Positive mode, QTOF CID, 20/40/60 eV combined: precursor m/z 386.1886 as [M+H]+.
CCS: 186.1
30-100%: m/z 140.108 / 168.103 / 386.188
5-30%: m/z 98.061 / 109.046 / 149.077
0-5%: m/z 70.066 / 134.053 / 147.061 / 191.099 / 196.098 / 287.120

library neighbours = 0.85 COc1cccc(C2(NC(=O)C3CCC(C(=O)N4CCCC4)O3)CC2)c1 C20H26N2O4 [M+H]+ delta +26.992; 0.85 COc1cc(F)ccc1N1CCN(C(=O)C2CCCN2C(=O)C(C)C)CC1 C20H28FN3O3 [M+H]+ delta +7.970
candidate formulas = C21H27N3O2S (-2.8 ppm), C21H24FN3O3 (+3.0 ppm), C17H23N9S (+4.2 ppm), C9H24F5N9S (+4.6 ppm); 73 CHNOPSFCl formulas within 10 ppm
formula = C21H24FN3O3
fragments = 140.108 C8H14NO+, 109.046 C7H6F+, 98.061 C5H8NO+
groups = amide; benzene ring; pyrrolidine; aryl fluoride
smiles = Cc1ccc(F)cc1C1(c2noc(C3CCC(C(=O)N4CCCC4)O3)n2)CC1
